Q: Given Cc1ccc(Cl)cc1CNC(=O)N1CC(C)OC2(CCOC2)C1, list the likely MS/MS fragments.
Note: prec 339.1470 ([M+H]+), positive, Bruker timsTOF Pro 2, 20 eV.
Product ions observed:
83.0501|15 (C5H7O+)
88.0765|23 (C4H10NO+)
139.0316|16 (C8H8Cl+)
140.1080|3 (C8H14NO+)
158.1181|100 (C8H16NO2+)
184.0977|6 (C9H14NO3+)
199.1085|3 (C9H15N2O3+)
339.1478|60 (C17H24ClN2O3+)
